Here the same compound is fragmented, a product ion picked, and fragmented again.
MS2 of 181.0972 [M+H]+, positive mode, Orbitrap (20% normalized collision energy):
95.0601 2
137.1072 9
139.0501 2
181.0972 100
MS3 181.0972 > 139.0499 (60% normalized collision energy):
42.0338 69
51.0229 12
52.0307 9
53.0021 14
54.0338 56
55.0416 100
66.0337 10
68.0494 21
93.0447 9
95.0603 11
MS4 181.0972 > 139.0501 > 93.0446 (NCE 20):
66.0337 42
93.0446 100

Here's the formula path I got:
C9H13N2O2+ -(C3H6)-> C6H7N2O2+ -(CH2O2)-> C5H5N2+
Question: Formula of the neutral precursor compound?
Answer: C9H12N2O2
Question: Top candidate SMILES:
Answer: Cn1nc2c(c1C(=O)O)CCCC2
